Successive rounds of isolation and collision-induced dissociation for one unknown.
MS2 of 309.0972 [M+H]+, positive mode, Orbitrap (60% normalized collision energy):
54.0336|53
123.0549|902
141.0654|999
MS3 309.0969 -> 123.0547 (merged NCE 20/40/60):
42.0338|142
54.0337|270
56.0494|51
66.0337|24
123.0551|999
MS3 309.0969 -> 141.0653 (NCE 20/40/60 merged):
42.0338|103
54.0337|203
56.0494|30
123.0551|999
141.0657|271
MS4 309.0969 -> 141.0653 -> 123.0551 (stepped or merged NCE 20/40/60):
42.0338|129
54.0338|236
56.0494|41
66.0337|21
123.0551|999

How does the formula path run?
C11H13F4N4O2+ -(C5H6F4N2O)-> C6H7N2O+
formula: C11H12F4N4O2
smiles: Cc1cc(C(=O)N2N=C(C(F)F)CC2(O)C(F)F)nn1C
